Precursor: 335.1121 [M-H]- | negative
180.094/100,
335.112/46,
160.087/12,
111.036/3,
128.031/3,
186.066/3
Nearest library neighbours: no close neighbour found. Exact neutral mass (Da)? 336.1198. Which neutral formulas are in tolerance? C18H21FO3S (-0.5 ppm), C16H15F3N4O (-1.2 ppm), C13H22ClFN4OS (+2.0 ppm), C11H21FN6OS2 (-2.5 ppm), C12H24Cl2F2N2O2 (+3.2 ppm); 35 CHNOPSFCl formulas within 5 ppm. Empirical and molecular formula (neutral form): C16H15F3N4O. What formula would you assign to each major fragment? 180.094 C9H11FN3-; 160.087 C9H10N3-; 111.036 C5H4FN2-. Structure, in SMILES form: O=C(Nc1cc(F)cc(F)c1)N1CCN(c2ncccc2F)CC1. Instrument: Orbitrap ID-X. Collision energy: NCE 20%.
